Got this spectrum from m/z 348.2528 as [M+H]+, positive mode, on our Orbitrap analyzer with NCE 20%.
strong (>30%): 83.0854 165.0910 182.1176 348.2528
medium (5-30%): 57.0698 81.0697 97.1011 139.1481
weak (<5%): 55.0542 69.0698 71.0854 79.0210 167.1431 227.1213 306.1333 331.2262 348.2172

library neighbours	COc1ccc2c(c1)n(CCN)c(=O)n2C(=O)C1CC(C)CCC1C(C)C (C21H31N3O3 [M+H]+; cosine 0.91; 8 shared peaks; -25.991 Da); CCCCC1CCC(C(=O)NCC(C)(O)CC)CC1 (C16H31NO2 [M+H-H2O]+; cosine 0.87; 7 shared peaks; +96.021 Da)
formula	C21H33NO3
smiles	CCCCC1CCC(C(=O)NCCc2ccc(OC)c(OC)c2)CC1
